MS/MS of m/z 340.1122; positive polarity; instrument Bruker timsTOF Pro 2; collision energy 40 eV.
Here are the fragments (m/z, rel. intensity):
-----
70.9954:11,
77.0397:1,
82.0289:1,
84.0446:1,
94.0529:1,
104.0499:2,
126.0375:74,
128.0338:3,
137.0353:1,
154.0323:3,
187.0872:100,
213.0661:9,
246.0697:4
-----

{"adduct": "[M+H]+", "neutral_mass": "339.1041", "candidate_formulas": "C18H17N3O2S (+2.3 ppm), C10H13N9O5 (+2.8 ppm), C23H14FNO (-3.0 ppm); 74 CHNOPSFCl formulas within 10 ppm", "formula": "C18H17N3O2S", "rdbe": "12", "smiles": "CCc1nc(CC(=O)Nc2cnccc2Oc2ccccc2)cs1"}
